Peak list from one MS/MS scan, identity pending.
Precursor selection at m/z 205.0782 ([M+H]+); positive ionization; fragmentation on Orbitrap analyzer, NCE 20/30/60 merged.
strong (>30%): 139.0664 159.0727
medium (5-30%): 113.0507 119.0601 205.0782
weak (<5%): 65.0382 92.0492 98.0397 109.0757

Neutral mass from [M+H]+: 205.0782 - 1.0073 = 204.0709 Da.
Candidate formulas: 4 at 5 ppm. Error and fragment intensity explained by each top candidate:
C8H10F2N2O2 -0.5 ppm, 97%
C13H13Cl +1.7 ppm, 1%
C9H14FO2P -3.0 ppm, 79%
C10H14ClFO -3.9 ppm, 1%
The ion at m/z 92.0492 discriminates the candidates: C8H10F2N2O2 gives C6H6N+, while C9H14FO2P offers no subformula.
With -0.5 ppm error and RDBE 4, C8H10F2N2O2 fits the fragments better than the alternatives.
So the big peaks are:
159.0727 C7H9F2N2+, loss of formic acid (or H2O + CO) (CH2O2)
139.0664 C7H8FN2+, loss of CH3FO2
119.0601 C7H7N2+, loss of CH4F2O2
113.0507 C5H6FN2+, loss of C3H5FO2
109.0757 C6H9N2+, loss of C2H2F2O2
98.0397 C5H5FN+, loss of C3H6FNO2
92.0492 C6H6N+, loss of C2H5F2NO2
Annotation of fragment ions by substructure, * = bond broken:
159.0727 *C(C)n1nc(C(F)F)cc1C
109.0757 *c1cc(C)n(C(*)C)n1
Taken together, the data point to 2-[3-(difluoromethyl)-5-methyl-1H-pyrazol-1-yl]propanoic acid (C8H10F2N2O2; Cc1cc(C(F)F)nn1C(C)C(=O)O).
